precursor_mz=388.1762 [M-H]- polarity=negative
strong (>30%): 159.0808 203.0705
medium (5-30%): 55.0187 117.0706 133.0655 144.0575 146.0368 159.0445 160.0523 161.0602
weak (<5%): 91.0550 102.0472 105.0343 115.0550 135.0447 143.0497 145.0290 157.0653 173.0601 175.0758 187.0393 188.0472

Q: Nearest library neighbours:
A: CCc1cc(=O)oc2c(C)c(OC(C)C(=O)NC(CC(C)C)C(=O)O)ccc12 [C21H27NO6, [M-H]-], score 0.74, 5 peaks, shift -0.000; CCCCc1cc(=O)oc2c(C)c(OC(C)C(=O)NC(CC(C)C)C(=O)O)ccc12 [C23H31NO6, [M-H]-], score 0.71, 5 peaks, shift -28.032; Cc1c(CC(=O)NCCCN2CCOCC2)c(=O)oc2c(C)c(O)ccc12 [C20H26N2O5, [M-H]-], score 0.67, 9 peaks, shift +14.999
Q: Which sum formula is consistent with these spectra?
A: C21H27NO6
Q: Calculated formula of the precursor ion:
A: C21H26NO6-
Q: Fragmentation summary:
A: 203.0705 C12H11O3-; 161.0602 C10H9O2-; 160.0523 C10H8O2-; 159.0808 C11H11O-; 55.0187 C3H3O-
Q: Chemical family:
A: Organic acids and derivatives / Carboxylic acids and derivatives
Q: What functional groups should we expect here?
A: carboxylic acid; amide; benzene ring
Q: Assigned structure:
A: c1(C)c(C)c(=O)oc2c(C)c(OC(C)C(=O)NC(CC(C)C)C(=O)O)ccc12
Q: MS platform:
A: Orbitrap ID-X, MSn scans merged into one pseudo-MS2
Q: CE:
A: stepped or merged NCE 20/30/40/60
